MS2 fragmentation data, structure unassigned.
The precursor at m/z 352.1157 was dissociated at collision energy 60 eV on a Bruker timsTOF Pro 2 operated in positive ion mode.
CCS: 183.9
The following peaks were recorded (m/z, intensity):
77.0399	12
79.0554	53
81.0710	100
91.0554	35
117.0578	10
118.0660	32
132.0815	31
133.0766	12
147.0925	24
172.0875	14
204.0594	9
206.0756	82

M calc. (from [M+H]+): 352.1157 - 1.0073 = 351.1084 Da
Taking C16H21N3O2S2 from the 88 candidates at 10 ppm (+2.6 ppm error, RDBE 8).
Can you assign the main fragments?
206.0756 C10H12N3S+, loss of C6H10O2S
172.0875 C10H10N3+, loss of C6H12O2S2
91.0554 C7H7+, loss of C9H15N3O2S2
81.0710 C6H9+, loss of C10H13N3O2S2
79.0554 C6H7+, loss of C10H15N3O2S2
Fragment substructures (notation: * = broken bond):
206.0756 *Sc1nnc(-c2ccc(C)cc2)n1C
172.0875 *c1nnc(-c2ccc(C)cc2)n1C
91.0554 *c1ccc(C)cc1
79.0554 *c1ccc(*)cc1
The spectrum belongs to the C16H21N3O2S2 compound Cc1ccc(-c2nnc(SCC3CCS(=O)(=O)CC3)n2C)cc1.
